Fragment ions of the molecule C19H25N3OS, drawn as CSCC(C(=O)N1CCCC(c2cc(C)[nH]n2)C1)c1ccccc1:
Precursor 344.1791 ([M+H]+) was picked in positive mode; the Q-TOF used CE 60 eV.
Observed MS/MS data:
mz,intensity,formula
103.055,100,C8H7+
136.034,82,C8H8S+
104.062,60,C8H8+
135.027,44,C8H7S+
95.061,38,C5H7N2+
97.076,26,C5H9N2+
151.058,22,C9H11S+
77.039,22,C6H5+
91.054,19,C7H7+
137.108,18,C8H13N2+
149.108,12,C9H13N2+
70.065,12,C4H8N+
109.045,11,
138.067,11,
166.135,10,C9H16N3+
78.046,9,C6H6+
164.119,7,C9H14N3+
121.077,4,C7H9N2+
135.091,4,C8H11N2+
138.031,4,
